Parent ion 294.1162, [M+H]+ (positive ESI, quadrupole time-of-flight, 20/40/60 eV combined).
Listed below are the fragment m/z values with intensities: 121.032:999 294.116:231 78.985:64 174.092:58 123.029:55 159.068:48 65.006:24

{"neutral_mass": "293.1086", "precursor_ion": "C15H20NO3S+", "fragments": "174.092 C11H12NO+; 121.032 C4H9O2S+; 78.985 CH3O2S+", "formula": "C15H19NO3S", "rdbe": "7", "groups": "benzene ring, pyridine", "smiles": "CCc1cc(OCCCS(C)(=O)=O)c2ccccc2n1"}
